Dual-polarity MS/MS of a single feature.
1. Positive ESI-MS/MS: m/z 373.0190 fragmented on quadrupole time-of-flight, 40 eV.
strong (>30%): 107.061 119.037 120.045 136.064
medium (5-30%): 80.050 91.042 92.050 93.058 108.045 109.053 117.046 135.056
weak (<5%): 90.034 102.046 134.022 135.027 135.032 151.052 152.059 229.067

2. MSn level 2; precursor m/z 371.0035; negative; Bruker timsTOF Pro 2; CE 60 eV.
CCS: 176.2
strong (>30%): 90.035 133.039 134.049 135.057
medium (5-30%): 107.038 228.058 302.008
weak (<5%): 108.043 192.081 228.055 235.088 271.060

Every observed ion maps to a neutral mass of 372.0117 from 373.0190 as [M+H]+; 372.0108 from 371.0035 as [M-H]-.
- Provide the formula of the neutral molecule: C15H14Cl2N2O3S
- Propose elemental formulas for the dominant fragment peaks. from the [M-H]- precursor, 135.057 C7H7N2O-, 134.049 C7H6N2O-, 133.039 C7H5N2O-, 90.035 C6H4N-
- Propose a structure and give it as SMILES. c1ccc(NS(=O)(=O)c2c(C)c(Cl)cc(C)c2Cl)cc1C(N)=O
- Record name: 3-(2,5-dichloro-3,6-dimethylbenzenesulfonamido)benzamide
